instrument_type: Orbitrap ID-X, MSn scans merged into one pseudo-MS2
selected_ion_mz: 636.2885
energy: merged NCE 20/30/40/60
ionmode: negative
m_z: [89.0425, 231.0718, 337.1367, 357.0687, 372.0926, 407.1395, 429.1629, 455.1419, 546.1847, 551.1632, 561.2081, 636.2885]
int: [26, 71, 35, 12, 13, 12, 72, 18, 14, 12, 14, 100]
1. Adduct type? [M-H]-
2. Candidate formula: C38H43N3O4S
3. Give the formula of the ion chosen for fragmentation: C38H42N3O4S-
4. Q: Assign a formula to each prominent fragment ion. 546.1847 C33H28N3O3S-, 455.1419 C27H23N2O3S-, 429.1629 C26H25N2O2S-, 337.1367 C20H21N2OS-, 89.0425 C4H9S-
5. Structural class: Organoheterocyclic compounds > Pyridines and derivatives > Phenylpyridines
6. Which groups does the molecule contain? carboxylic acid, thioether, benzene ring, pyridine, indole
7. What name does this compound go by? Fiboflapon
8. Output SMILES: c12ccc(OCc3ccc(C)cn3)cc1c(SC(C)(C)C)c(CC(C)(C)C(=O)O)n2Cc1ccc(-c2ccc(OCC)nc2)cc1
